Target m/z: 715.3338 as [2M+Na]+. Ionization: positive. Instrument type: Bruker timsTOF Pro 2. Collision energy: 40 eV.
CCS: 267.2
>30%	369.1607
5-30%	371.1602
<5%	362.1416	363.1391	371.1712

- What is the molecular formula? C19H26N2O2S
- Determine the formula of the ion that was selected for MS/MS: C38H52N4NaO4S2+
